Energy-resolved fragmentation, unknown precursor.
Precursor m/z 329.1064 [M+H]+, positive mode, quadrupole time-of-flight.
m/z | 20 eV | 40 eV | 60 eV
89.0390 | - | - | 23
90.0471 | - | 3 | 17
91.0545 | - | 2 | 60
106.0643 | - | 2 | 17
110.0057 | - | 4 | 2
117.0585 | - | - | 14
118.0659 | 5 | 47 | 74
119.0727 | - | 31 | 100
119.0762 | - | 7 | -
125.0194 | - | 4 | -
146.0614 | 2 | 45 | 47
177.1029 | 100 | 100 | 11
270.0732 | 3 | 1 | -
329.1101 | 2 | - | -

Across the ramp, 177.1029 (C10H13N2O+) is the base peak at the low end and 119.0727 (C8H9N+) at the high end.
1. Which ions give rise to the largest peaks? 177.1029 C10H13N2O+; 146.0614 C9H8NO+; 119.0727 C8H9N+; 118.0659 C8H8N+; 117.0585 C8H7N+; 106.0643 C7H8N+; 91.0545 C7H7+; 90.0471 C7H6+
2. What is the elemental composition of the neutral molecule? C16H16N4O2S
3. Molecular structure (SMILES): CNC(=O)Cc1ccc(NCc2nc(-c3cccs3)no2)cc1
